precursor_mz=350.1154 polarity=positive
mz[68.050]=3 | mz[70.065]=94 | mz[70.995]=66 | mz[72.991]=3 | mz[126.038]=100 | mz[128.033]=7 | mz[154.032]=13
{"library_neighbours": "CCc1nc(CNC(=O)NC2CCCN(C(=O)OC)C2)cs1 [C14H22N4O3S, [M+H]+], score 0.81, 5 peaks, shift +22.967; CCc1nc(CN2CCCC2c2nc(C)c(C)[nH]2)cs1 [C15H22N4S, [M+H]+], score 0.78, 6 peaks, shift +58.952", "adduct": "[M+H]+", "candidate_formulas": "C13H21Cl2N5O2 (+2.6 ppm), C14H18F3N3O2S (+2.7 ppm), C12H26F2NO2PS2 (-8.4 ppm); 89 CHNOPSFCl formulas within 10 ppm", "formula": "C14H18F3N3O2S", "smiles": "N1(C(=O)Cc2csc(CC)n2)CCCC1C(=O)NCC(F)(F)F", "name": "1-[2-(2-ethyl-1,3-thiazol-4-yl)acetyl]-N-(2,2,2-trifluoroethyl)pyrrolidine-2-carboxamide", "instrument": "Bruker timsTOF Pro 2", "collision_energy": "60 eV", "ccs": "172.7"}
